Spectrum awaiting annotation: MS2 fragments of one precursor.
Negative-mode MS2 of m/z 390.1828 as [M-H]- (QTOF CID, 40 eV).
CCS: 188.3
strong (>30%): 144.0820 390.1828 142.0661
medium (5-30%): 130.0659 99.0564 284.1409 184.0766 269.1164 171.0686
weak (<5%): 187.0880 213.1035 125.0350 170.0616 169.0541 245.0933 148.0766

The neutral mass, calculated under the [M-H]- assumption, is 390.1828 + 1.0073 = 391.1901 Da.
80 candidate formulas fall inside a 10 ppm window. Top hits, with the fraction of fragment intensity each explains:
C16H25N9OS -0.5 ppm, 100%
C23H25N3O3 +1.2 ppm, 100%
C20H26FN3O4 -1.7 ppm, 100%
Rather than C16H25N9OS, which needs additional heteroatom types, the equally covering C23H25N3O3 is selected (+1.2 ppm, RDBE 13).
Formulas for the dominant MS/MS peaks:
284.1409 C16H18N3O2-, loss of C7H6O
213.1035 C13H13N2O-, loss of C10H11NO2
187.0880 C11H11N2O-, loss of C12H13NO2
184.0766 C12H10NO-, loss of C11H14N2O2
171.0686 C11H9NO-, loss of C12H15N2O2
144.0820 C10H10N-, loss of C13H14N2O3
142.0661 C10H8N-, loss of C13H16N2O3
130.0659 C9H8N-, loss of C14H16N2O3
99.0564 C4H7N2O-, loss of C19H17NO2
Structural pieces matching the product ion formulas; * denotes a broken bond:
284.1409 *CN1CCC(NC(=O)Cc2c[nH]c3c(C)cccc23)C1=O
213.1035 *CC(*)NC(=O)Cc1c[nH]c2c(C)cccc12
187.0880 *NC(=O)Cc1c[nH]c2c(C)cccc12
171.0686 *C(=O)Cc1c[nH]c2c(C)cccc12
Final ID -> c1cc(OC)ccc1CN1CCC(NC(=O)Cc2c[nH]c3c(C)cccc23)C1=O | C23H25N3O3
